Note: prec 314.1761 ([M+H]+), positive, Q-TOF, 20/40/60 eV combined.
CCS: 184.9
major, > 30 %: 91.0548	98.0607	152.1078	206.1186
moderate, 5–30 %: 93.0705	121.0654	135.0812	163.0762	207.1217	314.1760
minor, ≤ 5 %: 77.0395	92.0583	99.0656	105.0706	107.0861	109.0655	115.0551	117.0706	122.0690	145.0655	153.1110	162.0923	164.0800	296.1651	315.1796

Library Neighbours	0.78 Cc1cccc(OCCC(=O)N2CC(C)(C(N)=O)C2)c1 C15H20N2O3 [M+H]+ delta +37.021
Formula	C19H23NO3
Smiles	Cc1ccc(OCCNC(=O)CCOc2cccc(C)c2)cc1
